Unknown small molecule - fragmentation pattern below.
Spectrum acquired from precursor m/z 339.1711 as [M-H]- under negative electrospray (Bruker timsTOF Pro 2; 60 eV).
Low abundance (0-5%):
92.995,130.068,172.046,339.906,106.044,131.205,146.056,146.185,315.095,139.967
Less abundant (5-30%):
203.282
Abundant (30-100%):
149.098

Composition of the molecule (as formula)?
C20H24N2O3
Candidate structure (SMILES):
Cc1ccc(-c2cc(CN3C(C(=O)O)CC4CCCCC43)on2)cc1
